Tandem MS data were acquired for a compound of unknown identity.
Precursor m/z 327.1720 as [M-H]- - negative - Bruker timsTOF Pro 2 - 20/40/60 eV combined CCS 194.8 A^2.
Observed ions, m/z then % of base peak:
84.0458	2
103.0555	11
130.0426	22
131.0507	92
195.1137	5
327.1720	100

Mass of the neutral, [M-H]- basis: 327.1720 + 1.0073 = 328.1793 Da
For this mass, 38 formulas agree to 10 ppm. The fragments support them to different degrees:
C16H25FN2O4 -1.7 ppm, 100%
C19H24N2O3 +1.8 ppm, 100%
C14H25ClN6O +4.4 ppm, 100%
Tied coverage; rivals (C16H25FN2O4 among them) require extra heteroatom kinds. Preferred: C19H24N2O3, +1.8 ppm, RDBE 9.
Major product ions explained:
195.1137 C10H15N2O2-, loss of C9H8O
131.0507 C9H7O-, loss of C10H16N2O2
130.0426 C9H6O-, loss of C10H17N2O2
103.0555 C8H7-, loss of C11H16N2O3
Formula C19H24N2O3 - structure O=C(NC1CCc2c(O)cccc21)C1CCN(C(=O)C2CC2)CC1.
